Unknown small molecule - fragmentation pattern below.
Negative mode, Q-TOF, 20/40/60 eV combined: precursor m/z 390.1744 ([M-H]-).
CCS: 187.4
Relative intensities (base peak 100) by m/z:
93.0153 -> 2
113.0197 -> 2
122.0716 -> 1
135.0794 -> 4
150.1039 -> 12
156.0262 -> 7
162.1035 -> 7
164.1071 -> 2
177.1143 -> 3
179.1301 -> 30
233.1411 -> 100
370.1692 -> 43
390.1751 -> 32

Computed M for [M-H]-: 390.1744 + 1.0073 = 391.1817
At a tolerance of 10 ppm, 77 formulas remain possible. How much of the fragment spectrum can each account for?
C19H23F2N5O2 -0.8 ppm, 100%
C22H22FN5O +2.1 ppm, 99%
C16H24F3N5O3 -3.7 ppm, 100%
Fragment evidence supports C19H23F2N5O2 and C16H24F3N5O3 equally; accepted formula C19H23F2N5O2 at -0.8 ppm with RDBE 10.
Fragment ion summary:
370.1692 C19H21FN5O2-, loss of hydrogen fluoride (FH)
233.1411 C12H17N4O-, loss of C7H5F2NO
179.1301 C9H15N4-, loss of C10H7F2NO2
156.0262 C7H4F2NO-, loss of C12H18N4O
150.1039 C8H12N3-, loss of C11H10F2N2O2
Hence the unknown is CCc1nc(C2CCN(C(=O)CCNC(=O)c3ccc(F)cc3F)CC2)n[nH]1, corresponding to C19H23F2N5O2.
